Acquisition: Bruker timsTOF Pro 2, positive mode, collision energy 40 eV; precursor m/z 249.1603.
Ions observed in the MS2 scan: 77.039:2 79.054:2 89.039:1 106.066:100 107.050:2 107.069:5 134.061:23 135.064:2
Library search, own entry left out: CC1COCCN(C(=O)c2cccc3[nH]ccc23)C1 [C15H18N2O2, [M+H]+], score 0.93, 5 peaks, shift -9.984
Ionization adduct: [M+H]+
Neutral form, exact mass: 248.1525
Formula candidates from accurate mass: C14H20N2O2 (+2.2 ppm), C9H21ClN6 (+5.6 ppm), C7H17FN8O (+8.4 ppm); 7 CHNOPSFCl formulas within 10 ppm
Give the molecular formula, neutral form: C14H20N2O2
Precursor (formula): C14H21N2O2+
Structure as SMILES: CC1COCCN(Cc2ccc(C(N)=O)cc2)C1
